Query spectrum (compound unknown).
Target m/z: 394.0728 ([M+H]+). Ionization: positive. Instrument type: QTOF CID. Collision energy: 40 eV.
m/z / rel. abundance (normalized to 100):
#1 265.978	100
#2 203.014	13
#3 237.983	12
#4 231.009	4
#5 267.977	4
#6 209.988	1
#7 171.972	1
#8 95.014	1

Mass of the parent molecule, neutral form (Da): 393.0647
Give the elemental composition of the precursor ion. C18H18Cl2N3O3+
Main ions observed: 265.978 C12H6Cl2NO2+; 237.983 C11H6Cl2NO+
What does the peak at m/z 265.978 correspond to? C12H6Cl2NO2+
m/z 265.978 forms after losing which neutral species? C6H12N2O
Assigned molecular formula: C18H17Cl2N3O3
Hydrogen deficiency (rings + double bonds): 11
Functional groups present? amide; benzene ring; pyridine; aryl chloride
Identify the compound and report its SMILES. CN(CC(=O)NC1CC1)C(=O)c1ccc(Oc2cccc(Cl)c2Cl)nc1
